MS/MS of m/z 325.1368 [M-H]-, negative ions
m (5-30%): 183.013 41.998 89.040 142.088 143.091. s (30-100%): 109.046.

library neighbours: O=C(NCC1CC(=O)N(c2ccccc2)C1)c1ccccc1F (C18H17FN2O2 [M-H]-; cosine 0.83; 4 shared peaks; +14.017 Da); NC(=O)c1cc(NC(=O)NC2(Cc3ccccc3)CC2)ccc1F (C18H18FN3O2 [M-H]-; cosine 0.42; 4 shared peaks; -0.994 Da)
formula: C19H19FN2O2
precursor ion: C19H18FN2O2-
smiles: c1c(F)cccc1CC(=O)NC1CCC(=O)NC1c1ccccc1
name: rac-2-(3-fluorophenyl)-N-[(2R,3S)-6-oxo-2-phenylpiperidin-3-yl]acetamide
instrument: Orbitrap ID-X
collision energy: 60% (normalized)
